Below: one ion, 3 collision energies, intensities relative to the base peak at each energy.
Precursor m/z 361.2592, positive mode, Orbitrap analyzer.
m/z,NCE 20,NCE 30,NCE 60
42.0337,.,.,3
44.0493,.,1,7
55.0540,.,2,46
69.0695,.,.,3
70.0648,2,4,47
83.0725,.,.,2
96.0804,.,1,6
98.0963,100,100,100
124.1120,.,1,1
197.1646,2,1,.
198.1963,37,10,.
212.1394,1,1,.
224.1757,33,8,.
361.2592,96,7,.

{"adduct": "[M+H]+", "formula": "C20H32N4O2", "smiles": "COCc1cccc(NC(=O)NC2CCN(C3CCN(C)CC3)CC2)c1"}
